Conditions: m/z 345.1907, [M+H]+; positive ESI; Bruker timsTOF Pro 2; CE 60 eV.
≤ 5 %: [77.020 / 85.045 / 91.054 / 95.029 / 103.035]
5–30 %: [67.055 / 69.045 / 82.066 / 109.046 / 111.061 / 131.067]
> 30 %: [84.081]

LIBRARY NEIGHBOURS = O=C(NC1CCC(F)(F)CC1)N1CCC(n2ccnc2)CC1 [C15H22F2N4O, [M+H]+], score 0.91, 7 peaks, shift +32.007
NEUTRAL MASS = 344.1824
CANDIDATE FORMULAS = C15H30F2O4S (+0.4 ppm), C10H28N6O5S (-2.2 ppm), C16H23F3N4O (+3.0 ppm); 43 CHNOPSFCl formulas within 10 ppm
FORMULA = C16H23F3N4O
FRAGMENTS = 131.067 C7H9F2+, 84.081 C5H10N+, 69.045 C3H5N2+
DIAGNOSTIC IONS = 84.081 = tetrahydropyridinium (piperidine type)
NAME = 4-(1H-imidazol-1-yl)-N-[4-(trifluoromethyl)cyclohexyl]piperidine-1-carboxamide
SMILES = C(=O)(NC1CCC(C(F)(F)F)CC1)N1CCC(n2ccnc2)CC1
